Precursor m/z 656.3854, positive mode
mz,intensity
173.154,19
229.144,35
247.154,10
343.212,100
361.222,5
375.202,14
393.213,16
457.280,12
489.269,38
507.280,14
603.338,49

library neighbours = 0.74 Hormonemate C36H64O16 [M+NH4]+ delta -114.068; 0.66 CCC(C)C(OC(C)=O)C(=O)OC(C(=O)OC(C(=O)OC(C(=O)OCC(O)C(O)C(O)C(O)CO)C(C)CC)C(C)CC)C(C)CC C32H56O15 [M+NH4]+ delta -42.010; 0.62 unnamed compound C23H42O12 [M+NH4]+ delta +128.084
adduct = [M+NH4]+
formula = C30H54O14
precursor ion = C30H58NO14+
rdbe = 4
class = Organic acids and derivatives > Peptidomimetics > Depsipeptides
smiles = O(C(=O)C(OC(=O)C(OC(=O)C(O)C(C)CC)C(C)CC)C(C)CC)C(C(=O)OCC(O)C(O)C(O)C(O)CO)C(C)CC
instrument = Orbitrap ID-X
collision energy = NCE 15
